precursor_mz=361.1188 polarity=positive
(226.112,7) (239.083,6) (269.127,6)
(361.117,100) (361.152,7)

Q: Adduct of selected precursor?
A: [M+Na]+
Q: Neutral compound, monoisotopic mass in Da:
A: 338.1300
Q: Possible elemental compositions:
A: C9H17ClF2N10 (+0.5 ppm), C11H23ClN6O2S (+1.2 ppm), C16H22N2O4S (-1.3 ppm), C15H20FN4O2P (-3.6 ppm); 35 CHNOPSFCl formulas within 5 ppm
Q: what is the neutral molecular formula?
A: C16H22N2O4S
Q: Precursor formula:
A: C16H22N2NaO4S+
Q: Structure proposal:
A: COc1ccc(N2CCCS2(=O)=O)cc1NC(=O)C1CCCC1
Q: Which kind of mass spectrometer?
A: Orbitrap ID-X
Q: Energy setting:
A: merged NCE 20/45/60
